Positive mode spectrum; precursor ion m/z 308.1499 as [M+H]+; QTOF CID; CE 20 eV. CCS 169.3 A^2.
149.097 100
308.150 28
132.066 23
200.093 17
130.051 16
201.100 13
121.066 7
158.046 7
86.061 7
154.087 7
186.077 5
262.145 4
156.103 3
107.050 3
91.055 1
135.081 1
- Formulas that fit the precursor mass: C16H21NO5 (+2.1 ppm), C9H19ClFN9 (-3.2 ppm), C10H22N5O4P (+5.5 ppm), C14H18FN5O2 (-6.0 ppm); 23 CHNOPSFCl formulas within 10 ppm
- Write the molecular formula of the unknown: C16H21NO5
- Major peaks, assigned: 201.100 C9H15NO4+; 200.093 C9H14NO4+; 158.046 C6H8NO4+; 149.097 C10H13O+; 132.066 C5H10NO3+; 130.051 C5H8NO3+; 121.066 C8H9O+; 86.061 C4H8NO+
- What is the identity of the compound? 4-[2-(2-methylphenoxy)butanoyl]morpholine-2-carboxylic acid
- Which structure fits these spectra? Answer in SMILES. CCC(Oc1ccccc1C)C(=O)N1CCOC(C(=O)O)C1
